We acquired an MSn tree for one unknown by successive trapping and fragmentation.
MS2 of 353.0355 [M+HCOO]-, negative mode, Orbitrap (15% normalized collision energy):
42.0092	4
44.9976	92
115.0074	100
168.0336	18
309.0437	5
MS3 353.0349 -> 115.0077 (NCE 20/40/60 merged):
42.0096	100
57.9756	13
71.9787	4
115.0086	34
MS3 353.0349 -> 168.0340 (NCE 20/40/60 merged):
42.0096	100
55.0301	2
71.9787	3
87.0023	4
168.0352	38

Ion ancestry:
C9H9N10O2S2- -(C7H6N6O2S)-> C2H3N4S-
{"formula": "C8H8N10S2", "smiles": "n1nc(Sc2nnnn2C)ccc1Sc1nnnn1C"}
